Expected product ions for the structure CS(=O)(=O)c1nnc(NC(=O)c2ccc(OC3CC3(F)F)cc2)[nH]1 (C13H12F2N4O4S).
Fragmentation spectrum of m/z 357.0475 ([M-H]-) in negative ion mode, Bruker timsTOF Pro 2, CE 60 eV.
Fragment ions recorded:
**+, up to 5%** 109.0159 131.0506 160.0063 200.0332
**++, 5 to 30%** 66.0097 78.9861 117.0221 144.0331 160.0283 171.9703 186.9936 227.0579
**+++, over 30%** 187.0518
CCS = 185.0
